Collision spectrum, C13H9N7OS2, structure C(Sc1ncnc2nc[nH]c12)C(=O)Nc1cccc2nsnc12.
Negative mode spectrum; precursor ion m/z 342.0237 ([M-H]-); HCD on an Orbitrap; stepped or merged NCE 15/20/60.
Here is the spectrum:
191.0021 100
119.0353 40
117.0197 22
150.0119 14
342.0234 9
163.0070 7
118.0400 2
123.0014 2
